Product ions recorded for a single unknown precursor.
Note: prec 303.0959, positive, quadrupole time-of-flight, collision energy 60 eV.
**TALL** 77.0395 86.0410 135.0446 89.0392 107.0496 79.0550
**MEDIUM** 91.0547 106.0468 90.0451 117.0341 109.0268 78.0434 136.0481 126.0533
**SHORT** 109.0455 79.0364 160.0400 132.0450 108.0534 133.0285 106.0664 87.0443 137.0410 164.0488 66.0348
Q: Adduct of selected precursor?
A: [M+H]+
Q: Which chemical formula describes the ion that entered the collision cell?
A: C13H14F3N2O3+
Q: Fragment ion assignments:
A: 135.0446 C8H7O2+, 107.0496 C7H7O+, 86.0410 C4H5FN+
Q: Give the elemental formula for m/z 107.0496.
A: C7H7O+
Q: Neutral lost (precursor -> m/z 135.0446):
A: C5H7F3N2O
Q: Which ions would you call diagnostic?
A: 91.0547 = benzyl/tropylium
Q: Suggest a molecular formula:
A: C13H13F3N2O3
Q: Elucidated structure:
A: O=C(NCc1cccc(C(=O)O)c1)NC1CC1C(F)(F)F
